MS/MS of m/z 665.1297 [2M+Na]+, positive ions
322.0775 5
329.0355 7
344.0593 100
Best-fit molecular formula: C13H12FN5O2S
What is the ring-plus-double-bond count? 10
Instrument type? Bruker timsTOF Pro 2
Which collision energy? 40 eV
CCS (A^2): 285.3
